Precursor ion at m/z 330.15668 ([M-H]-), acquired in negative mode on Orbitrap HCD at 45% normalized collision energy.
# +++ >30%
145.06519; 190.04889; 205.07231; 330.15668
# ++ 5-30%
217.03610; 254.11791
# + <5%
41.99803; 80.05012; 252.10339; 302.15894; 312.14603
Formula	C16H21N5O3
Precursor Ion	C16H20N5O3-
Fragments	217.03610 C9H5N4O3-, 205.07231 C9H9N4O2-, 190.04889 C8H6N4O2-
Diagnostic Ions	41.99803 = cyanate
Smiles	Cn1c(=O)c2cc(NC(=O)CCC3CCNC3)cnc2n(C)c1=O
